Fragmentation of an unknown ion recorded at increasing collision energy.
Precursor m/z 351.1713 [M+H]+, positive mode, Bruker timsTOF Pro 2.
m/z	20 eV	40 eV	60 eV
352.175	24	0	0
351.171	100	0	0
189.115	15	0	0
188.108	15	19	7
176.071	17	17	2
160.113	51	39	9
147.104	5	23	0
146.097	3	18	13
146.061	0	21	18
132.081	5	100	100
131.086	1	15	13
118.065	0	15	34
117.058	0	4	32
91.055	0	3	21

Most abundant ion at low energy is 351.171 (C21H23N2O3+); at high energy it is 132.081 (C9H10N+).
Main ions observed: 189.115 C12H15NO+, 188.108 C12H14NO+, 176.071 C10H10NO2+, 160.113 C11H14N+, 147.104 C10H13N+, 146.097 C10H12N+, 146.061 C9H8NO+, 132.081 C9H10N+
So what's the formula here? C21H22N2O3
Name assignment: 7-[2-(2-methyl-1,2,3,4-tetrahydroquinolin-1-yl)-2-oxoethoxy]-1,2,3,4-tetrahydroquinolin-2-one
Best-matching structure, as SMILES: CC1CCc2ccccc2N1C(=O)COc1ccc2c(c1)NC(=O)CC2
